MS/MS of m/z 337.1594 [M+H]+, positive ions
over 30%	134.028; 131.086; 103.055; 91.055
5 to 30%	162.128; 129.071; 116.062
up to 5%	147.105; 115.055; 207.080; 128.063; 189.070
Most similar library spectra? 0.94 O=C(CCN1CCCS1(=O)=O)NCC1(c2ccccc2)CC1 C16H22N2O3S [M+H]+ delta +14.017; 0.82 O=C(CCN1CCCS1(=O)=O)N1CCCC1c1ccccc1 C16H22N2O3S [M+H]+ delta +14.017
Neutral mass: 336.1508
Candidate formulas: C13H23F2N4O2P (-1.6 ppm), C17H24N2O3S (+4.0 ppm), C9H21ClN10O2 (-4.8 ppm), C11H24ClF3N4O2 (-5.5 ppm); 47 CHNOPSFCl formulas within 10 ppm
Composition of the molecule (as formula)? C17H24N2O3S
What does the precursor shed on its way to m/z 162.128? C6H9NO3S
Candidate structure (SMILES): CN(CC1(c2ccccc2)CC1)C(=O)CCN1CCCS1(=O)=O
Identity: 3-(1,1-dioxo-1lambda6,2-thiazolidin-2-yl)-N-methyl-N-[(1-phenylcyclopropyl)methyl]propanamide
Instrument: Bruker timsTOF Pro 2
Collision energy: 40 eV
CCS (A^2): 174.4
